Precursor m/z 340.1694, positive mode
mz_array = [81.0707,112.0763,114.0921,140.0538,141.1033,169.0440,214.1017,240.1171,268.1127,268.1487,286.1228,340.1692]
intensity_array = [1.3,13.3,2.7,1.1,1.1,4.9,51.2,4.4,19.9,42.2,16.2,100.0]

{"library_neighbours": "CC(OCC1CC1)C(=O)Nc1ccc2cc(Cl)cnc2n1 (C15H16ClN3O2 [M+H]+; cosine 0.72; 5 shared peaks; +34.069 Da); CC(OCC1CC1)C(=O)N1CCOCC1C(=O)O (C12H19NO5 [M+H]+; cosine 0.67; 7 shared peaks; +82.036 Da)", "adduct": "[M+H]+", "formula": "C16H25N3O3S", "groups": "amide; tertiary amine; morpholine; thiazole", "smiles": "CC(OCC1CC1)C(=O)N(CC1CN(C)CCO1)c1nccs1", "instrument": "Bruker timsTOF Pro 2", "collision_energy": "20 eV", "ccs": "174.8"}
